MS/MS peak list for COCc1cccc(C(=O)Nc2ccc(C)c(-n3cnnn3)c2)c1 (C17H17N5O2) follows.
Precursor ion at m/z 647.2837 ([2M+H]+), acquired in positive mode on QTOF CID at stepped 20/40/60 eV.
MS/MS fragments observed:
324.1455:100 296.1413:12 292.1192:26 278.1295:12 264.1136:76 249.0904:4 247.0846:3 237.1029:6 236.1190:9 222.0928:5 221.1088:2 155.0489:4 149.0601:72 121.0646:7 119.0493:27 118.0417:4 91.0534:4 89.0386:6
